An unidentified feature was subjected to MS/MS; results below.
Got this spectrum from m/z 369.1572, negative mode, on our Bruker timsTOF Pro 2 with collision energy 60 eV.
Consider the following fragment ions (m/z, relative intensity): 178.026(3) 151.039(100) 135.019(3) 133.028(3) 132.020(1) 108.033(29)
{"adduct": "[M-H]-", "formula": "C19H22N4O4", "smiles": "COc1ncc(NC(=O)N2CCOCC2Cc2ccccc2)cc1C(N)=O", "name": "3-benzyl-N-(5-carbamoyl-6-methoxypyridin-3-yl)morpholine-4-carboxamide"}
